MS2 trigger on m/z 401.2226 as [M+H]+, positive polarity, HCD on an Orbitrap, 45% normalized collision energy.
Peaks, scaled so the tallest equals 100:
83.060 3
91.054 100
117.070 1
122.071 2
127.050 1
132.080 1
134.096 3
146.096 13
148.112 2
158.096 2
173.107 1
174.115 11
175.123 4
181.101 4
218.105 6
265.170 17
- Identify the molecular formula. C26H28N2O2
- Structure, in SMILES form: O=C(OCc1ccccc1)C1CN(Cc2ccccc2)CCN1Cc1ccccc1
- Putative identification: Benzyl (R)-1,4-dibenzylpiperazine-2-carboxylate
